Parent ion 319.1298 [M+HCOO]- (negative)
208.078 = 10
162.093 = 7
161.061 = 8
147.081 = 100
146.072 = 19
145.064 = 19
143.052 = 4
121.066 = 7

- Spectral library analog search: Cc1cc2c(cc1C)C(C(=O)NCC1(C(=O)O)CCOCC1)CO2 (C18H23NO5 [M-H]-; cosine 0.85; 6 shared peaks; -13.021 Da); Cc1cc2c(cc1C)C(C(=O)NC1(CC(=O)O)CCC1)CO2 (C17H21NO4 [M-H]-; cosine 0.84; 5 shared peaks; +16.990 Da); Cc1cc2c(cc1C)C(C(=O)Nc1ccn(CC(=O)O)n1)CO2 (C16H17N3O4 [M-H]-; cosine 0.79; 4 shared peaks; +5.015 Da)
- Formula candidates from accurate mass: C15H18N2O3 (-0.5 ppm), C15H21ClF2 (+5.9 ppm), C14H23ClO3 (-7.2 ppm); 20 CHNOPSFCl formulas within 10 ppm
- What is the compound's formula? C15H18N2O3
- Which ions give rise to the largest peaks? 208.078 C14H10NO-; 161.061 C10H9O2-; 147.081 C10H11O-; 146.072 C10H10O-; 145.064 C10H9O-
- Identify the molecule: N-(1-carbamoylcyclopropyl)-5,6-dimethyl-2,3-dihydro-1-benzofuran-3-carboxamide
- Candidate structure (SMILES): Cc1cc2c(cc1C)C(C(=O)NC1(C(N)=O)CC1)CO2
- MS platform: Bruker timsTOF Pro 2
- Energy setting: 60 eV
- Collision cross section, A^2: 176.8
